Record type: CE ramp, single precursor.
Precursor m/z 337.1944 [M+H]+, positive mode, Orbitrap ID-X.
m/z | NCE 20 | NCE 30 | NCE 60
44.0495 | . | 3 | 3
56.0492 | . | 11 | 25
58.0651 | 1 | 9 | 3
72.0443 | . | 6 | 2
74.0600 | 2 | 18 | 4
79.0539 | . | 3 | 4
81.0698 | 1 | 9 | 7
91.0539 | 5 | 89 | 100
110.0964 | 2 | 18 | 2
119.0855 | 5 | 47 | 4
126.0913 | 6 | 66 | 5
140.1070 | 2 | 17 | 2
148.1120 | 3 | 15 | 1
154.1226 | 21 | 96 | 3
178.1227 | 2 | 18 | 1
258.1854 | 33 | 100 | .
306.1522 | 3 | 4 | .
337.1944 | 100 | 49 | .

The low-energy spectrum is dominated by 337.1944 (C18H29N2O2S+), the high-energy spectrum by 91.0539 (C7H7+).
Q: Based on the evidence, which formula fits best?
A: C18H28N2O2S
Q: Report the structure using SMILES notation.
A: CN=S1(=O)CCC2(CC1)CN(CC(C)c1ccccc1)CCO2
